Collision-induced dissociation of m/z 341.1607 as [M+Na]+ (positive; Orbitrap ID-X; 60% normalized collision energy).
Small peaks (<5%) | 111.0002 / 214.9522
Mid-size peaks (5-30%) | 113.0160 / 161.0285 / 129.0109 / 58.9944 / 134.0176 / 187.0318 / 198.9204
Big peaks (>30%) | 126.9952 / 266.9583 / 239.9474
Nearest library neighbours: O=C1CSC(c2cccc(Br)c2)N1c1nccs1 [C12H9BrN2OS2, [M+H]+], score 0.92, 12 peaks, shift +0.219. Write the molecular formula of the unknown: C13H26N4O3S.
